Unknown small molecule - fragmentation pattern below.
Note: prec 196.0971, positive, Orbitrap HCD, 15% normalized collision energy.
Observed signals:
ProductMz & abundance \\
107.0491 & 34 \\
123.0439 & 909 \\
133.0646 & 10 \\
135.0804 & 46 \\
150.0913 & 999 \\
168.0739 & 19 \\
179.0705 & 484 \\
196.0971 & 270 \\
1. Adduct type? [M+H]+
2. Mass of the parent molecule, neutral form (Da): 195.0895
3. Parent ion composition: C10H14NO3+
4. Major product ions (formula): 179.0705 C10H11O3+, 150.0913 C9H12NO+, 135.0804 C9H11O+, 107.0491 C7H7O+
5. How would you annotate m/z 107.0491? C7H7O+
6. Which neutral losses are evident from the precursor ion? H3N (ammonia) to 179.0705; CH2O2 (formic acid (or H2O + CO)) to 150.0913
7. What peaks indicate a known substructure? 107.0491 = hydroxybenzyl
8. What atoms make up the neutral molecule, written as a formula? C10H13NO3
9. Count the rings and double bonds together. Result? 5
10. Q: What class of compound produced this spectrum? Phenylpropanoids and polyketides / Phenylpropanoic acids
11. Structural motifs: carboxylic acid; phenol; primary amine; benzene ring
12. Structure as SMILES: OC(=O)C(C)(N)Cc1ccc(O)cc1
13. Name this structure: Metyrosine
